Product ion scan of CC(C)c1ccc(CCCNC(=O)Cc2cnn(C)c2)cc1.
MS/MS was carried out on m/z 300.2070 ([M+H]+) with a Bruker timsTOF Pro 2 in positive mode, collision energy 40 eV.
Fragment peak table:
91.0549|370 [C7H7+] / 95.0610|999 [C5H7N2+] / 105.0706|157 [C8H9+] / 117.0703|28 [C9H9+] / 119.0863|92 [C9H11+] / 123.0560|176 [C6H7N2O+] / 131.0856|21 [C10H11+] / 133.1020|345 [C10H13+] / 136.1129|66 [C9H14N+] / 178.1596|38 [C12H20N+] / 258.1609|21 [C15H20N3O+]
Ion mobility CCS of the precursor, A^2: 179.9
